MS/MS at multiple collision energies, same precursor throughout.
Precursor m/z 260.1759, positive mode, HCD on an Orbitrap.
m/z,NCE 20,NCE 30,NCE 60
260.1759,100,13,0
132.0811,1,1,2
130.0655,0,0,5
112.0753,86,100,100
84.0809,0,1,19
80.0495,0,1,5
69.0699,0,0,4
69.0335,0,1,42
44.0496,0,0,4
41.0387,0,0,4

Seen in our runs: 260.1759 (C15H22N3O+) tops the low-energy scan, 112.0753 (C6H10NO+) tops the high-energy scan.
So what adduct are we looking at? [M+H]+. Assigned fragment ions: 112.0753 C6H10NO+, 84.0809 C5H10N+, 69.0335 C4H5O+. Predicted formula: C15H21N3O. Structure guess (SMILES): O=C1CCCN1CCN1CCCC1c1cccnc1. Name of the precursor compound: 1-{2-[2-(pyridin-3-yl)pyrrolidin-1-yl]ethyl}pyrrolidin-2-one.
